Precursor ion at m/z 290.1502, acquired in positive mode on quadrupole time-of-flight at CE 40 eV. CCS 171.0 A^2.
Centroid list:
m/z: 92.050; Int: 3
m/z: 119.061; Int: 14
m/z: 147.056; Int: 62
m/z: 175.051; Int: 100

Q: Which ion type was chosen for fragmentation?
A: [M+H]+
Q: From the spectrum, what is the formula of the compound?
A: C15H19N3O3
Q: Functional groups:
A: amide, benzene ring, morpholine, imidazole
Q: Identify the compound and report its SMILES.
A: CC1CN(C(=O)c2ccc3c(c2)[nH]c(=O)n3C)CC(C)O1
